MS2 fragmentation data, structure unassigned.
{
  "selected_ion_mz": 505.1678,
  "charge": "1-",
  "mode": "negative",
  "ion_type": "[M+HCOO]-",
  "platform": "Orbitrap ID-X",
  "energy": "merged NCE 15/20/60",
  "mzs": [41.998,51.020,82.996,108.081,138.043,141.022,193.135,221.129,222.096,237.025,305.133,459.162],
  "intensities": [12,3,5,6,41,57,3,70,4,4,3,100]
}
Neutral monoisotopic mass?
460.1700
Give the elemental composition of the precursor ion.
C24H30ClN4O4S-
Annotated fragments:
459.162 C23H28ClN4O2S-; 221.129 C12H17N2O2-; 141.022 C6H6ClN2-; 108.081 C7H10N-; 41.998 CNO-
Give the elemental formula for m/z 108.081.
C7H10N-
Losses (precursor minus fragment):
CH2O2 (formic acid from the adduct) to 459.162
Anything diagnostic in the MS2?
41.998 = cyanate
Best-fit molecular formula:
C23H29ClN4O2S
How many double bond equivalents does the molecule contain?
11
Which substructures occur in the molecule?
amide, aniline nitrogen, pyridine, thiophene, aryl chloride
Identify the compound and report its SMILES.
n1cc(Cl)cc(NCc2ccc(C(=O)NC(CC3CCCC3)C(=O)NC3CC3)s2)c1C
